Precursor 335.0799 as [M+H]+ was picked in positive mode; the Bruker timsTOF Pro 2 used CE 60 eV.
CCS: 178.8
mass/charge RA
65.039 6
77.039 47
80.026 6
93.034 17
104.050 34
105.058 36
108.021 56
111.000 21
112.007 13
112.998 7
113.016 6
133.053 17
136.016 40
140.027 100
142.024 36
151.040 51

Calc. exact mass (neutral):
334.0720
Which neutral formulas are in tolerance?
C16H15ClN2O4 (+1.8 ppm), C12H13F3N4O2S (+4.5 ppm), C14H14ClF3N2O2 (+9.1 ppm); 99 CHNOPSFCl formulas within 10 ppm
Elemental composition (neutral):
C16H15ClN2O4
MS2 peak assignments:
151.040 C8H7O3+, 140.027 C7H7ClN+, 105.058 C7H7N+, 104.050 C7H6N+, 77.039 C6H5+
Which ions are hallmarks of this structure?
77.039 = phenyl
Which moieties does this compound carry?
amide, methoxy, benzene ring, aryl chloride
Can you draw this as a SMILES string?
c1cc(OC)c(OCC(=O)Nc2cccc(Cl)c2)c(C(N)=O)c1
Annotated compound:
2-{[(3-chlorophenyl)carbamoyl]methoxy}-3-methoxybenzamide
